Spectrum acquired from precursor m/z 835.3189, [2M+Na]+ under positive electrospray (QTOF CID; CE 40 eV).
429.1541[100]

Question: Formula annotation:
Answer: C22H22N4O4
Question: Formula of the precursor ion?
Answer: C44H44N8NaO8+
